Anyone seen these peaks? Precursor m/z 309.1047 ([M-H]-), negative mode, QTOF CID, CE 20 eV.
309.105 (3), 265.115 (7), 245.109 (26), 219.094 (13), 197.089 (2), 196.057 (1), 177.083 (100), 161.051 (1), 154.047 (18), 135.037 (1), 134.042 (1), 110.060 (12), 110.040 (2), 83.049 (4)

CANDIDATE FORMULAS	C8H13F3N8O2 (+2.0 ppm), C15H16F2N2O3 (-3.0 ppm), C13H24ClO4P (+6.1 ppm), C16H14F4N2 (+8.6 ppm); 45 CHNOPSFCl formulas within 10 ppm
FORMULA	C15H16F2N2O3
SMILES	O=C(O)C1(C(=O)N2CCN(c3cc(F)ccc3F)CC2)CC1
